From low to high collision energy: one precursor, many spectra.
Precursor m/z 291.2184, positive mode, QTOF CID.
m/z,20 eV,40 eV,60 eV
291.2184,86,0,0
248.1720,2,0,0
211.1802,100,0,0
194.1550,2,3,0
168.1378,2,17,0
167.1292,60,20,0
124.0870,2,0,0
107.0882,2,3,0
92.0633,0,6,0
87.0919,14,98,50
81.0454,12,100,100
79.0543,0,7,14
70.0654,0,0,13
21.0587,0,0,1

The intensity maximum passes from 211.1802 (C12H23N2O+) at low energy to 81.0454 (C4H5N2+) at high energy.
{"adduct": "[M+H]+", "fragments": "211.1802 C12H23N2O+; 168.1378 C10H18NO+; 167.1292 C8H15N4+; 87.0919 C4H11N2+; 81.0454 C4H5N2+; 79.0543 C6H7+; 70.0654 C4H8N+", "formula": "C16H26N4O", "smiles": "O=C(CCC1CCCC1)N1CCN(Cc2c[nH]cn2)CC1"}
